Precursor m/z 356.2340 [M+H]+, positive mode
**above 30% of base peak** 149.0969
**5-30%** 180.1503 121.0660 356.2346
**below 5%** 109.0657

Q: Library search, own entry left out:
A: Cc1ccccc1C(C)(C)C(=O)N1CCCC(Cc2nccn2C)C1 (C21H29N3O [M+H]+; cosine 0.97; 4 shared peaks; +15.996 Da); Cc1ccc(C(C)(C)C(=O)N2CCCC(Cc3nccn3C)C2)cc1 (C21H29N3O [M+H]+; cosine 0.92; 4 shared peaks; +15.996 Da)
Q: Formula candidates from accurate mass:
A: C14H29N9S (+0.2 ppm), C21H29N3O2 (+2.1 ppm), C16H29F4N3O (+5.8 ppm), C11H33N9S2 (-9.3 ppm); 31 CHNOPSFCl formulas within 10 ppm
Q: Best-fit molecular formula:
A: C21H29N3O2
Q: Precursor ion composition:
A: C21H30N3O2+
Q: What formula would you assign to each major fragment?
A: 180.1503 C10H18N3+; 149.0969 C10H13O+; 121.0660 C8H9O+; 109.0657 C7H9O+
Q: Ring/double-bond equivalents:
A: 9
Q: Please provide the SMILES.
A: CC(C)(C(=O)N1CCCC(Cc2nccn2C)C1)c1ccc(OC)cc1
Q: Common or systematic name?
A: 2-(4-methoxyphenyl)-2-methyl-1-{3-[(1-methyl-1H-imidazol-2-yl)methyl]piperidin-1-yl}propan-1-one
Q: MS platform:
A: Bruker timsTOF Pro 2
Q: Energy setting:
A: 40 eV
Q: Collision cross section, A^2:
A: 189.0
